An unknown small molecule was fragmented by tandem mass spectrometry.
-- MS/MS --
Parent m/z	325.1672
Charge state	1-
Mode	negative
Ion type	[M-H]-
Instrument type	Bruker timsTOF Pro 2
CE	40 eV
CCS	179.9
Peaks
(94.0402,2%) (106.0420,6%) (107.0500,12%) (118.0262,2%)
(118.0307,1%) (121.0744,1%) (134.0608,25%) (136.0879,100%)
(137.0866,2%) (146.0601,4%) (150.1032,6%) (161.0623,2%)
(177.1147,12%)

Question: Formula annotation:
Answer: C18H22N4O2
Question: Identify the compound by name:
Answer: 4-(2-{[2-(propan-2-yl)pyrimidin-4-yl]amino}ethyl)-2,3,4,5-tetrahydro-1,4-benzoxazepin-3-one
Question: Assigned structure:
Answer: CC(C)c1nccc(NCCN2Cc3ccccc3OCC2=O)n1
